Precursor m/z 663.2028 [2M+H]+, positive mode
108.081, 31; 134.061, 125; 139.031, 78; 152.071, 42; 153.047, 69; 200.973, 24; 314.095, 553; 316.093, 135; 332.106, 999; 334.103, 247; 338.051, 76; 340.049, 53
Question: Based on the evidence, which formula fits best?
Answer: C18H18ClNO3
Question: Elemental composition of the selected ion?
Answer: C36H37Cl2N2O6+
Question: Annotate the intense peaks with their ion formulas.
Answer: 332.106 C18H19ClNO3+; 314.095 C18H17ClNO2+; 153.047 C9H10Cl+; 152.071 C8H10NO2+; 139.031 C8H8Cl+; 134.061 C8H8NO+; 108.081 C7H10N+
Question: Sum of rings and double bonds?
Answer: 10
Question: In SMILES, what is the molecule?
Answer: Cc1ccc(CCC(=O)Nc2cc(C(=O)O)ccc2C)cc1Cl
Question: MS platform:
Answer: Bruker timsTOF Pro 2
Question: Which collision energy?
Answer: 20/40/60 eV combined
Question: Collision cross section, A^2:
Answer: 240.8
